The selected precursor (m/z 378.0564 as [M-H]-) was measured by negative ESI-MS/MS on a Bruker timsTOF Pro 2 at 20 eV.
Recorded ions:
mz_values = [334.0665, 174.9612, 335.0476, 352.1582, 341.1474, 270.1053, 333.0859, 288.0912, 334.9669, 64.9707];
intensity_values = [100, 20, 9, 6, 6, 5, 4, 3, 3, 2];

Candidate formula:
C18H18ClNO4S
Propose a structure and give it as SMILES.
O=C(O)C1(c2ccccc2)CCN(S(=O)(=O)c2cccc(Cl)c2)CC1
